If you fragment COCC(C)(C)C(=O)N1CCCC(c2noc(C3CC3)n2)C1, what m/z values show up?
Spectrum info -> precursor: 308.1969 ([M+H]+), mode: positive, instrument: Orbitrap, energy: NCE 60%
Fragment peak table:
45.0333:127[C2H5O+] 55.0540:999[C4H7+] 87.0801:798[C5H11O+]
